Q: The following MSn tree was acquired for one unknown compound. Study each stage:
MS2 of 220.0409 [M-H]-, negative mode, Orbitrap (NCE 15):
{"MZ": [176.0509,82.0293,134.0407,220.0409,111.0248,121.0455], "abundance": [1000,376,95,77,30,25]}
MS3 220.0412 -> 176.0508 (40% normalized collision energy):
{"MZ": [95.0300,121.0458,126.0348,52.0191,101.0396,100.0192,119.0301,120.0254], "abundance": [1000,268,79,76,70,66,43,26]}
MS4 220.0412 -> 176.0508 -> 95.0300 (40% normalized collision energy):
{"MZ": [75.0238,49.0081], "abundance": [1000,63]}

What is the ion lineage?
C11H7FNO3- -(CO2)-> C10H7FNO- -(C4H3NO)-> C6H4F-
Elemental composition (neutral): C11H8FNO3. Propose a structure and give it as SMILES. Cc1onc(-c2ccc(F)cc2)c1C(=O)O.
